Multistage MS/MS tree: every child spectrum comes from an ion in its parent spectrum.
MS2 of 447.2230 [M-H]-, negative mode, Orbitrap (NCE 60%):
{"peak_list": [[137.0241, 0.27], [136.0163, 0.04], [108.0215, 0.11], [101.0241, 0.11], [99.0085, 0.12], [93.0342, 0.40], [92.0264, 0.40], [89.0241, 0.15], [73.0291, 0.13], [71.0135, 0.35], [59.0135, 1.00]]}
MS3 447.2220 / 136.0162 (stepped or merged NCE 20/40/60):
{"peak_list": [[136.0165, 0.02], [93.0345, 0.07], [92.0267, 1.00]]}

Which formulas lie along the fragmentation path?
C21H35O10-, minus C14H31O7 gives C7H4O3-
Candidate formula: C21H36O10. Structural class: Terpene glycosides. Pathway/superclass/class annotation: Terpenoids; Monoterpenoids; Acyclic monoterpenoids. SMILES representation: CC(C)=CCCC(C)=CCOC1OC(COC2OCC(O)(CO)C2O)C(O)C(O)C1O. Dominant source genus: Hypoxis.
